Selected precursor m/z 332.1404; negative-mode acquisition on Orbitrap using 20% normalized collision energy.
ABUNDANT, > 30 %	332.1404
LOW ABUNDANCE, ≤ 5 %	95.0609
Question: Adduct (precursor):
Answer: [M-H]-
Question: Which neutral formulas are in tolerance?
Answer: C20H19N3O2 (-0.2 ppm), C11H21FN7O2P (-0.5 ppm), C13H19N9S (-2.2 ppm); 22 CHNOPSFCl formulas within 5 ppm
Question: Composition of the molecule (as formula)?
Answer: C20H19N3O2
Question: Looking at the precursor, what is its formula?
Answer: C20H18N3O2-
Question: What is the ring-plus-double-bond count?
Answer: 13
Question: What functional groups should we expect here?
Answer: amide; benzene ring; pyrazole
Question: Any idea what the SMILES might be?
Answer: Cc1cccc(C(=O)Nc2ccc(C(=O)n3nc(C)cc3C)cc2)c1
